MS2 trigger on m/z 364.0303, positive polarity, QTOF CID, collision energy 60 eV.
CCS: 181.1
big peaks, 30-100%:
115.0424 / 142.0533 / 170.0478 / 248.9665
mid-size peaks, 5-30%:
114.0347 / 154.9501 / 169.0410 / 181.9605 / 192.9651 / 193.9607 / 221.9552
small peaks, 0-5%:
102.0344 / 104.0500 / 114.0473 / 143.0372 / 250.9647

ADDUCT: [M+H]+
FORMULA: C15H14BrN3O3
SMILES: O=C(O)C1CCN(C(=O)c2cnn(-c3cccc(Br)c3)c2)C1
NAME: 1-[1-(3-bromophenyl)-1H-pyrazole-4-carbonyl]pyrrolidine-3-carboxylic acid
